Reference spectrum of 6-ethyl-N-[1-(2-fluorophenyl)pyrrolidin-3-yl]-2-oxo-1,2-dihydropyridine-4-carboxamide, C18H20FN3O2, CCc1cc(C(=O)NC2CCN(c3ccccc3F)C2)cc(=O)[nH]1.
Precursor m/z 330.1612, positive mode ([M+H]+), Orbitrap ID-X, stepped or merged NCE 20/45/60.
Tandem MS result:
peakList = {330.1609: (1.00, "C18H21FN3O2+"), 164.0869: (0.80, "C10H11FN+"), 122.0399: (0.55, "C7H5FN+"), 150.0547: (0.39, "C8H8NO2+"), 79.0540: (0.31, "C6H7+"), 122.0597: (0.22, "C7H8NO+"), 124.0555: (0.20, "C7H7FN+"), 94.0650: (0.14, "C6H8N+"), 162.0712: (0.12, "C10H9FN+"), 95.0490: 0.10, 56.0494: (0.08, "C3H6N+"), 124.0754: (0.05, "C7H10NO+"), 136.0555: (0.04, "C8H7FN+"), 179.0979: (0.04, "C10H12FN2+"), 67.0541: 0.03, 123.0351: 0.03, 149.0634: (0.03, "C9H8FN+"), 148.0555: (0.02, "C9H7FN+"), 207.1130: (0.02, "C11H15N2O2+"), 67.0177: (0.02, "C4H3O+")}
